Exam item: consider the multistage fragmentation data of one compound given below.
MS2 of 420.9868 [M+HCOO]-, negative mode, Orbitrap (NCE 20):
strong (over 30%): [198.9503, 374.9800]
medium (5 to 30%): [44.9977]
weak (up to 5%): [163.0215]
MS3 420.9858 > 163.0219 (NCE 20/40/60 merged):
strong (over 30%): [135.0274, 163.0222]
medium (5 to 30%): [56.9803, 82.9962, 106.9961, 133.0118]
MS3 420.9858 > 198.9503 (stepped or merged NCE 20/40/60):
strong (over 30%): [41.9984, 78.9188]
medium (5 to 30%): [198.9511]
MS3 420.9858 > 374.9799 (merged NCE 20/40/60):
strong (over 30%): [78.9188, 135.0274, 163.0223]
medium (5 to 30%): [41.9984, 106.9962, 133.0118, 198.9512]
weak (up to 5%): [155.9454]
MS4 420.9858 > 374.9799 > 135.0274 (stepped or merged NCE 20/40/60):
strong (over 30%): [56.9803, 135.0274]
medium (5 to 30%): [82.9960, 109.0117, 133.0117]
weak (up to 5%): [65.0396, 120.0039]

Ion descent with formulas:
C17H14BrN2O4S- -(C8H7BrN2O3)-> C9H7OS-
C17H14BrN2O4S- -(C11H10O3S)-> C6H4BrN2O-
C17H14BrN2O4S- -(CH2O2)-> C16H12BrN2O2S- -(C8H5BrN2O2)-> C8H7S-
Question: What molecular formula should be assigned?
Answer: C16H13BrN2O2S
Question: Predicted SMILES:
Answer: O=C(NCC(c1ccsc1)c1ccco1)c1cncc(Br)c1
